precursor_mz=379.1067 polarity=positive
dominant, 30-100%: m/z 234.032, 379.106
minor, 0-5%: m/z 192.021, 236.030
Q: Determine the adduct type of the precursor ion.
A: [M+H]+
Q: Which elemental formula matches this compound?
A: C18H19ClN2O5
Q: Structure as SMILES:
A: O=C(O)CC1CN(C(=O)CCc2ncc(-c3ccccc3Cl)o2)CCO1
Q: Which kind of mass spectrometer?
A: Bruker timsTOF Pro 2
Q: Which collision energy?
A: 20 eV
Q: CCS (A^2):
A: 191.3
